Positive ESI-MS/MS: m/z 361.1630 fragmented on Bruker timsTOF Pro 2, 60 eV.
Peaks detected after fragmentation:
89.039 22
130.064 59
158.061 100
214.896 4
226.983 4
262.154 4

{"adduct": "[M+Na]+", "neutral_mass": "338.1743", "precursor_ion": "C19H22N4NaO2+", "fragments": "158.061 C10H8NO+, 130.064 C9H8N+", "diagnostic_ions": "130.064 = indolylmethyl (quinolinium)", "formula": "C19H22N4O2", "rdbe": "11", "groups": "amide, benzene ring, indole", "smiles": "Cc1nc(C2(NC(=O)c3cn(C)c4ccccc34)CCCCC2)no1"}
